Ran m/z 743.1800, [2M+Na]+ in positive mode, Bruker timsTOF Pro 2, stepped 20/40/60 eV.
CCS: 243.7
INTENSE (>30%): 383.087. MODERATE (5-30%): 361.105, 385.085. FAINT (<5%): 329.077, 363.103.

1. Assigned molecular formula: C12H19F3N2O5S
2. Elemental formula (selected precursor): C24H38F6N4NaO10S2+
